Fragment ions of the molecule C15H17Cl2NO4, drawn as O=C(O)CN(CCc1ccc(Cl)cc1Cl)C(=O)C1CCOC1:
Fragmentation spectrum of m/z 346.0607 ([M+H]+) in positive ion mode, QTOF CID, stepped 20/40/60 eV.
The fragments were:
MEDIUM, 5–30 %:
202.0194 [C9H10Cl2N+], 137.0160 [C8H6Cl+], 346.0614 [C15H18Cl2NO4+], 102.0471 [C8H6+], 99.0447 [C5H7O2+]
LARGE, > 30 %:
248.0247 [C10H12Cl2NO2+], 172.9927 [C8H7Cl2+]
Ion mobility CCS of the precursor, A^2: 170.4
